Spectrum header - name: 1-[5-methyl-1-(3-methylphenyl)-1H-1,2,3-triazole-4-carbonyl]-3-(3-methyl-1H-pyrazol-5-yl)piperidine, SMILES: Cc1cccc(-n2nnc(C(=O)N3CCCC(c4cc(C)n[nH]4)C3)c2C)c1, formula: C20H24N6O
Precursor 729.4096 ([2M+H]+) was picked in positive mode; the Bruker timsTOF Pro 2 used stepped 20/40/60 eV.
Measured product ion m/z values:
- +++ > 30 %: 365.209 [C20H25N6O+]
- ++ 5–30 %: 172.076	337.201	174.092	230.129	164.118 [C9H14N3+]	166.134 [C9H16N3+]
- + ≤ 5 %: 192.113 [C10H14N3O+]	190.097 [C10H12N3O+]	144.081	147.092 [C9H11N2+]	132.081 [C9H10N+]	294.158
Collision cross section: 263.0
